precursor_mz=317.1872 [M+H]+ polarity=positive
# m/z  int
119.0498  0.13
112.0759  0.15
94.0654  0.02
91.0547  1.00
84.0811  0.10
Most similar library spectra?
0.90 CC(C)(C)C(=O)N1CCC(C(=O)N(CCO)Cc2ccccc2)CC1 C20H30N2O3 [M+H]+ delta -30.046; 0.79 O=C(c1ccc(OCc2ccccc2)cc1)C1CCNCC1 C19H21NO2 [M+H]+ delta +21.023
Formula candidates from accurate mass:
C18H24N2O3 (+3.9 ppm), C16H26F2N2S (+4.6 ppm), C13H25ClN6O (+6.6 ppm), C12H25N6O2P (+7.2 ppm), C23H24O (-8.8 ppm); 26 CHNOPSFCl formulas within 10 ppm
Top-ranked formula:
C18H24N2O3
Give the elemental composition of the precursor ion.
C18H25N2O3+
Functional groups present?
amide; benzene ring; piperidine
Propose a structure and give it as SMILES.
c12ccccc1C(NC(=O)C1CCN(C(=O)C(C)C)CC1)CO2
Compound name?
N-(2,3-dihydro-1-benzofuran-3-yl)-1-(2-methylpropanoyl)piperidine-4-carboxamide
Instrument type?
Bruker timsTOF Pro 2
Collision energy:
60 eV
